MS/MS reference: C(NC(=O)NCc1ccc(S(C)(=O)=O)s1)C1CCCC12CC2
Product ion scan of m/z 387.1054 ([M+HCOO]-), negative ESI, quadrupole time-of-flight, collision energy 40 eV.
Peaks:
```
[78.985]=0.098 "CH3O2S-"
[80.979]=0.121 "C4HS-"
[120.082]=0.057 "C8H10N-"
[152.005]=0.163 "C6H4N2OS-"
[160.973]=0.888 "C5H5O2S2-"
[179.118]=0.243 "C10H15N2O-"
[218.099]=0.103
[261.106]=1.000 "C14H17N2OS-"
```
CCS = 192.7
